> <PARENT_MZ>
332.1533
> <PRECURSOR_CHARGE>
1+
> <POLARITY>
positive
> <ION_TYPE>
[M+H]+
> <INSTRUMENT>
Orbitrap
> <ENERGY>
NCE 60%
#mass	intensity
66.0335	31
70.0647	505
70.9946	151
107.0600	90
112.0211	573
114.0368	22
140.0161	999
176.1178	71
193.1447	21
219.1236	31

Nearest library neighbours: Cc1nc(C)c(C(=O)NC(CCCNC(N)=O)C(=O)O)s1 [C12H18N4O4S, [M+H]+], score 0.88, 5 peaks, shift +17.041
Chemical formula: C16H21N5OS
Peak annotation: 176.1178 C10H14N3+; 140.0161 C6H6NOS+; 112.0211 C5H6NS+; 107.0600 C6H7N2+; 70.0647 C4H8N+
Which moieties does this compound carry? amide; pyrrolidine; thiazole; pyrimidine
Any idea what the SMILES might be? Cc1cc(N2CCCC2)nc(CNC(=O)c2sc(C)nc2C)n1
